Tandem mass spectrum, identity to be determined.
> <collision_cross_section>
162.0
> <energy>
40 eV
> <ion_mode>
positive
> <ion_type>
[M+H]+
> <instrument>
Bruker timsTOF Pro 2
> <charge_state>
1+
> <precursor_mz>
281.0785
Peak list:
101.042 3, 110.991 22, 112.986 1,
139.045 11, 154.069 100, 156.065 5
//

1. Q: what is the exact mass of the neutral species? 280.0704
2. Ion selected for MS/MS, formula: C13H17N2OS2+
3. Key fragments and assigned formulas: 154.069 C8H12NS+; 139.045 C7H9NS+; 110.991 C5H3OS+
4. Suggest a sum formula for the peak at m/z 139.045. C7H9NS+
5. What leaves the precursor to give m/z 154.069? C5H5NOS
6. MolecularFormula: C13H16N2OS2
7. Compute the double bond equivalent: 7
8. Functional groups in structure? amide; thiophene; thiazole
9. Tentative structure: c1(C(=O)NCCc2nc(CC)c(C)s2)cccs1
